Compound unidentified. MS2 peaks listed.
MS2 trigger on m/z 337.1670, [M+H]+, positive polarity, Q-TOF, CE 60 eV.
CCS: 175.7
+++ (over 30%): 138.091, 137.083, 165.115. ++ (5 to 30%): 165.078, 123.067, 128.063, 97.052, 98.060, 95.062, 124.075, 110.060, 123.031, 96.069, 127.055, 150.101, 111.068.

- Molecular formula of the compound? C19H20N4O2
- What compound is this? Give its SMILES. CC(Oc1cccc2ccccc12)C(=O)Nc1nnc2n1CCCC2
